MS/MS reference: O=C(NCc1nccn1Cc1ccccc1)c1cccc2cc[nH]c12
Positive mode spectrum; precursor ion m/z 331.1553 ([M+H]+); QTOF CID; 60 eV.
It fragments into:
65.0385:4%|80.0497:4% = C5H6N+|89.0387:10% = C7H5+|91.0543:100% = C7H7+|116.0497:64% = C8H6N+|132.0818:2%|144.0449:14% = C9H6NO+|178.0782:2%|204.0814:3%|205.0868:2%
Collision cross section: 180.1
